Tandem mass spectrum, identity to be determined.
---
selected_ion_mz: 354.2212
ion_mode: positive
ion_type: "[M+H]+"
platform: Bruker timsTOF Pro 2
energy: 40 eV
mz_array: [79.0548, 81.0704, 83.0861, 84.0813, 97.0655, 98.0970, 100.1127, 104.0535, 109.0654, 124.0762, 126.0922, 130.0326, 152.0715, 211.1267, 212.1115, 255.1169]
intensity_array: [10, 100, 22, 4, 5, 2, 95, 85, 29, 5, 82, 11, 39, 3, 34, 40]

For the [M+H]+ case the neutral comes to 354.2212 - 1.0073 = 353.2139 Da.
29 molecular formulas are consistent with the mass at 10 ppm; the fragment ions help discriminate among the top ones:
C18H31N3O2S +0.6 ppm, 92%
C15H32FN3O3S -2.6 ppm, 72%
C16H36NO3PS -4.0 ppm, 72%
C11H28FN9OS +5.0 ppm, 86%
Formula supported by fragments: C18H31N3O2S, +0.6 ppm, RDBE 5.
Consistent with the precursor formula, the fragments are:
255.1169 C12H19N2O2S+, loss of C6H13N
212.1115 C11H18NOS+, loss of C7H14N2O
152.0715 C8H10NO2+, loss of C10H22N2S
126.0922 C7H12NO+, loss of C11H20N2OS
109.0654 C7H9O+, loss of C11H23N3OS
104.0535 C4H10NS+, loss of C14H22N2O2
100.1127 C6H14N+, loss of C12H18N2O2S
83.0861 C6H11+, loss of C12H21N3O2S
81.0704 C6H9+, loss of C12H23N3O2S
Substructures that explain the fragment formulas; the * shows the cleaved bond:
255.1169 *C(=O)NC1CCC(C(=O)N2CCSCC2)CC1
212.1115 *C1CCC(C(=O)N2CCSCC2)CC1
152.0715 *C(=O)NC1CCC(C(*)=O)CC1
126.0922 *C(=O)N1CCC(C)CC1
Structure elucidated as CC1CCN(C(=O)NC2CCC(C(=O)N3CCSCC3)CC2)CC1; its formula is C18H31N3O2S.
